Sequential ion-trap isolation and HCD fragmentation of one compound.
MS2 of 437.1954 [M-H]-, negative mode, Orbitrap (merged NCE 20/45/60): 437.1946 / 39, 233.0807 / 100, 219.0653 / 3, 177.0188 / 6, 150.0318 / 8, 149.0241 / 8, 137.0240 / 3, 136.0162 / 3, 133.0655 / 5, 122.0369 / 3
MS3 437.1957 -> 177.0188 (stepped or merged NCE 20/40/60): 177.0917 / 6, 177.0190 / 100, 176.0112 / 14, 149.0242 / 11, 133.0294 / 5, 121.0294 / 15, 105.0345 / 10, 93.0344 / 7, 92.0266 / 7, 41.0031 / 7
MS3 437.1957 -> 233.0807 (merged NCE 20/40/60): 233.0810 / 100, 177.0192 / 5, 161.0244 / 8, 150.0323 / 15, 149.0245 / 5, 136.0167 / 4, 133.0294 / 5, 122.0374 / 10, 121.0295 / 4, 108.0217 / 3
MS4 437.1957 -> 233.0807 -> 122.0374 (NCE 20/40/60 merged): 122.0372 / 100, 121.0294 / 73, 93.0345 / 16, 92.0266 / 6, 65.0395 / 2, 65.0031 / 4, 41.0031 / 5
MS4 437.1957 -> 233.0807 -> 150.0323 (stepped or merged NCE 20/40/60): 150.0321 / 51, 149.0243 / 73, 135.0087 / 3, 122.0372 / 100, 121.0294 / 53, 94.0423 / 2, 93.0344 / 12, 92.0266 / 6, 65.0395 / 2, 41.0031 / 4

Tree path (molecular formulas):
C26H29O6- -(C17H24O2)-> C9H5O4-
C26H29O6- -(C13H16O2)-> C13H13O4- -(C6H7O2)-> C7H6O2-
C26H29O6- -(C13H16O2)-> C13H13O4- -(C5H7O)-> C8H6O3-
Question: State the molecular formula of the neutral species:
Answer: C26H30O6
Question: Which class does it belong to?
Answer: Isoflavonoids / O-methylated isoflavonoids
Question: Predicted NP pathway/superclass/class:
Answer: Shikimates and Phenylpropanoids; Isoflavonoids; Isoflavanones
Question: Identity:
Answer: Tomentosanol A
Question: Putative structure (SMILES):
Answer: c12cc(O)c(CC=C(C)C)c(O)c1C(=O)C(c1cc(C(C)(C)C=C)c(O)cc1OC)CO2
Question: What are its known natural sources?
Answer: Sophora tonkinensis, Sophora tomentosa
